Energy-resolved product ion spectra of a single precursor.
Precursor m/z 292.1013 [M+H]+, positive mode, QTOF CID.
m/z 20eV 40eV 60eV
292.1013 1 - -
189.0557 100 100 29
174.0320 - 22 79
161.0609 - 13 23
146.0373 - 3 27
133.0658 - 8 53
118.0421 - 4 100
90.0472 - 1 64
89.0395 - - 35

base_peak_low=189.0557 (C11H9O3+); base_peak_high=118.0421 (C8H6O+)
1. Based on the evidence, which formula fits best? C15H17NO3S
2. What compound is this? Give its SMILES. COc1ccc2oc(C)c(C(=O)N3CCSCC3)c2c1
3. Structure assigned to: 4-(5-methoxy-2-methyl-1-benzofuran-3-carbonyl)thiomorpholine
